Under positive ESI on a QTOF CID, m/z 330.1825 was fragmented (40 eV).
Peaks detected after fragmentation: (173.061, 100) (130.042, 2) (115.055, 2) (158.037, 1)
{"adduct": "[M+H]+", "formula": "C18H23N3O3", "rdbe": "9", "groups": "amide; urea; benzene ring; piperidine; furan", "smiles": "CCc1ccc2occ(C(=O)N3CCC(NC(=O)NC)CC3)c2c1"}
